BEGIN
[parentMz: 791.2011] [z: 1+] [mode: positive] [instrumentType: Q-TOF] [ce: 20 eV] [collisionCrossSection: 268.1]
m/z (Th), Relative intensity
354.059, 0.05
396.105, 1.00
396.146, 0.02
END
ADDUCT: [2M+H]+
FORMULA: C17H21N3O4S2
